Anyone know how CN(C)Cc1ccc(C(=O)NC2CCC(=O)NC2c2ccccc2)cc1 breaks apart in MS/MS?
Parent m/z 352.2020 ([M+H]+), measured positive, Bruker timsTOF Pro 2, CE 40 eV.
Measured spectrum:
# mz | INTENSITY
91.054 | 76.6
105.034 | 63.1
106.065 | 100.0
119.050 | 16.8
134.060 | 58.0
134.096 | 27.1
144.081 | 18.8
162.092 | 99.6
172.076 | 23.5
173.081 | 13.6
173.109 | 14.2
174.091 | 32.4
CCS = 188.2
